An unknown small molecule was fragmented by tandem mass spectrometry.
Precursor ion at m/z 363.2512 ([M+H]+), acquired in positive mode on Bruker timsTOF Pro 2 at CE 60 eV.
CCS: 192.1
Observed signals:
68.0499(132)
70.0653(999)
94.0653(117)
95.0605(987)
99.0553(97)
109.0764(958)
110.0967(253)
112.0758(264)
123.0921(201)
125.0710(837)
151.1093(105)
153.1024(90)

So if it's [M+H]+, the molecule itself is 363.2512 - 1.0073 = 362.2439 Da.
Elemental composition C18H30N6O2 (+2.5 ppm, RDBE 7), picked from 24 formulas within 10 ppm.
My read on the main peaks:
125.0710 C6H9N2O+, loss of C12H22N4O
123.0921 C7H11N2+, loss of C11H20N4O2
112.0758 C6H10NO+, loss of C12H21N5O
110.0967 C7H12N+, loss of C11H19N5O2
109.0764 C6H9N2+, loss of C12H22N4O2
95.0605 C5H7N2+, loss of C13H24N4O2
70.0653 C4H8N+, loss of C14H23N5O2
Match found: C18H30N6O2 / CN1CCOC(CNC(=O)NCC2CCN2C2CC2)C1c1cnn(C)c1
